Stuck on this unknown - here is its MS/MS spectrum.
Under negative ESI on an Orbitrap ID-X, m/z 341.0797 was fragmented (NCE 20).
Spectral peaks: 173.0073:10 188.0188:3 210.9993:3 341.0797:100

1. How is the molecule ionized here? [M-H]-
2. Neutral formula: C15H19FN2O2S2
3. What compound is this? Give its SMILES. Cc1cc(S(=O)(=O)NCC(c2ccsc2)N(C)C)ccc1F
